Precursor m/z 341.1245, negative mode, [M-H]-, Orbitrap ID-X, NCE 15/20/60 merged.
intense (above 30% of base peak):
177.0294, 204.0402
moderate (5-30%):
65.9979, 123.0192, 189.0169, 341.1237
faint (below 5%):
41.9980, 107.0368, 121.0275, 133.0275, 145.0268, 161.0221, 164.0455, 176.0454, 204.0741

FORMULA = C17H18N4O4
SMILES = CCOc1ccc(NC(=O)Cn2c(C)nc3onc(C)c3c2=O)cc1
NAME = 2-{3,6-DIMETHYL-4-OXO-4H,5H-[1,2]OXAZOLO[5,4-D]PYRIMIDIN-5-YL}-N-(4-ETHOXYPHENYL)ACETAMIDE
